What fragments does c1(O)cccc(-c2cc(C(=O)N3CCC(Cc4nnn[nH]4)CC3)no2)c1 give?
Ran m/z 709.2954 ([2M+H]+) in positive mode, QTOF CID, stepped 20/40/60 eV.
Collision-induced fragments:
82.065	7	C5H8N+
98.096	6	C6H12N+
121.029	6
188.035	12	C10H6NO3+
201.066	9	C11H9N2O2+
217.062	6	C11H9N2O3+
244.109	11
258.124	6
285.124	29	C16H17N2O3+
327.146	7
355.152	100	C17H19N6O3+
CCS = 261.6
